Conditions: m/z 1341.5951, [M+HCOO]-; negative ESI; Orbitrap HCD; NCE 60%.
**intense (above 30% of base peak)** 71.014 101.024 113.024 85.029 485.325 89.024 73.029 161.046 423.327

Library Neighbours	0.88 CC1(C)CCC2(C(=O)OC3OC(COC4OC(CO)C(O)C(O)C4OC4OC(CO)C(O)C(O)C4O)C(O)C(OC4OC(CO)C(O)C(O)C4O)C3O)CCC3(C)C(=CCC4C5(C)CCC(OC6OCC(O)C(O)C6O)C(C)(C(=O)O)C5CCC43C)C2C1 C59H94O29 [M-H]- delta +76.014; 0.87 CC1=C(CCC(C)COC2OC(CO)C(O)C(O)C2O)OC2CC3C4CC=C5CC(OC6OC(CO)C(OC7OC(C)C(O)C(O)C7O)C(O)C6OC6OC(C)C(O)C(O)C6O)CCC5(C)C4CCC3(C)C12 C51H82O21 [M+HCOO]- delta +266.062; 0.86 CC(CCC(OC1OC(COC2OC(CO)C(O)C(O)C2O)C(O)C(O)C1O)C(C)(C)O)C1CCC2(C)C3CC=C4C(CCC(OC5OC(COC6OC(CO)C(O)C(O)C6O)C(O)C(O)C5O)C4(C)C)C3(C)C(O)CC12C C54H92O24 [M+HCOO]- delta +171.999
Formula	C60H96O30
Fragments	161.046 C6H9O5-, 113.024 C5H5O3-, 101.024 C4H5O3-, 89.024 C3H5O3-, 85.029 C4H5O2-, 73.029 C3H5O2-, 71.014 C3H3O2-
Diagnostic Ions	113.024 = hexuronic-acid or hexose ring fragment
Class	Lipids and lipid-like molecules > Prenol lipids > Terpene glycosides
Smiles	CC1(C)CCC2(C(=O)OC3OC(COC4OC(CO)C(O)C(O)C4OC4OC(CO)C(O)C(O)C4O)C(O)C(OC4OC(CO)C(O)C(O)C4O)C3O)CCC3(C)C(=CCC4C5(C)CCC(O)C(C)(C(=O)OC6OC(CO)C(O)C(O)C6O)C5CCC43C)C2C1
Reported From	Gypsophila vaccaria, Gypsophila arabica
